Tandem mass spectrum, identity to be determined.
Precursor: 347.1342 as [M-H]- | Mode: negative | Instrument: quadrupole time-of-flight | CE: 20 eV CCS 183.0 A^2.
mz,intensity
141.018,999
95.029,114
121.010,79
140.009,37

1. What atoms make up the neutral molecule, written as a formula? C17H21FN4OS
2. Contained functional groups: amide, thioether, benzene ring, piperidine, pyrazole, aryl fluoride
3. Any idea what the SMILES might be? CSc1cccc(F)c1C(=O)NC1CCCN(c2ccnn2C)C1
